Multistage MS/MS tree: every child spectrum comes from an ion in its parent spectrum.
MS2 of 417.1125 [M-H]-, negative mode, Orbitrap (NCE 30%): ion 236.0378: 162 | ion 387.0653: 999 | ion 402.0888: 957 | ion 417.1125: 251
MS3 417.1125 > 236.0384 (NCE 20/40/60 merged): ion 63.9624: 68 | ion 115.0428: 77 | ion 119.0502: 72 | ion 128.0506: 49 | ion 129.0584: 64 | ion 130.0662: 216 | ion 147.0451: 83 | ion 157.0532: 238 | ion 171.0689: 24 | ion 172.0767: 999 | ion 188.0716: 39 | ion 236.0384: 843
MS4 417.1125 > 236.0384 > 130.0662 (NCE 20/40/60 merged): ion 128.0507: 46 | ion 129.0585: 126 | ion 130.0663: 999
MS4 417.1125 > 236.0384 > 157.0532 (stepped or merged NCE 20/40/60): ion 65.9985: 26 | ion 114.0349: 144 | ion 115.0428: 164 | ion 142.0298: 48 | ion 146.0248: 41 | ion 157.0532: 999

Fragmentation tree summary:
C20H21N2O6S- -(C9H11NO3)-> C11H10NO3S- -(C2H2O3S)-> C9H8N-
C20H21N2O6S- -(C9H11NO3)-> C11H10NO3S- -(CH3O2S)-> C10H7NO-
formula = C20H22N2O6S
smiles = COc1cc(NS(=O)(=O)c2ccc(-c3c(C)noc3C)cc2)cc(OC)c1OC
name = 4-(3,5-DIMETHYL-1,2-OXAZOL-4-YL)-N-(3,4,5-TRIMETHOXYPHENYL)BENZENE-1-SULFONAMIDE
